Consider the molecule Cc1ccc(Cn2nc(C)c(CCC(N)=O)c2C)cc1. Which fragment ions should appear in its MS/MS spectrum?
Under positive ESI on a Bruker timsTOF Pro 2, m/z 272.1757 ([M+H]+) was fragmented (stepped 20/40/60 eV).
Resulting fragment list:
105.070 / 100 | 272.176 / 24 | 77.039 / 11 | 79.055 / 9 | 103.055 / 8 | 168.114 / 2
Collision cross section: 166.4
